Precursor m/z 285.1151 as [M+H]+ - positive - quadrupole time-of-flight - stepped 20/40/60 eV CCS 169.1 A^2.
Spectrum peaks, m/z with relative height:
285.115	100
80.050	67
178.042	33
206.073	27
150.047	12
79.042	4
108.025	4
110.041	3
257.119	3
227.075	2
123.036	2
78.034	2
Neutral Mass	284.1073
Precursor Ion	C15H14FN4O+
Fragments	206.073 C10H9FN3O+; 178.042 C8H5FN3O+; 150.047 C7H5FN3+; 80.050 C5H6N+
Formula	C15H13FN4O
Rdbe	11
Groups	amide; benzene ring; pyridine; imidazole; aryl fluoride
Name	N-(1-ethyl-5-fluoro-1H-1,3-benzodiazol-2-yl)pyridine-4-carboxamide
Smiles	CCn1c(NC(=O)c2ccncc2)nc2cc(F)ccc21
